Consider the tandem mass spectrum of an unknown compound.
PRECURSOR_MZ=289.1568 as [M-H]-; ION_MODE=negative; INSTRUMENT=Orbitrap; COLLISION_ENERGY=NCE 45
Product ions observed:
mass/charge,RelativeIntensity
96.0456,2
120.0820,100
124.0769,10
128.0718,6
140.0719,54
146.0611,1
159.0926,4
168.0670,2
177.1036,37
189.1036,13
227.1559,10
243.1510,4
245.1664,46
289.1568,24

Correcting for [M-H]-, the parent compound comes out at 289.1568 + 1.0073 = 290.1641 Da.
My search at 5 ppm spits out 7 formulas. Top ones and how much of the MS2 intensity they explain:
C13H23FN2O4 -0.4 ppm, 60%
C16H22N2O3 +3.6 ppm, 100%
C14H19FN6 -5.0 ppm, 40%
Result: C16H22N2O3 explains the most MS/MS signal at +3.6 ppm, RDBE 7.
Identify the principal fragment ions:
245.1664 C15H21N2O-, loss of carbon dioxide (CO2)
189.1036 C11H13N2O-, loss of C5H8O2
177.1036 C10H13N2O-, loss of C6H8O2
140.0719 C7H10NO2-, loss of C9H11NO
120.0820 C8H10N-, loss of C8H11NO3
Match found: C16H22N2O3 / Cc1ccc(NC(=O)CN2CCC(C(=O)O)CC2)c(C)c1
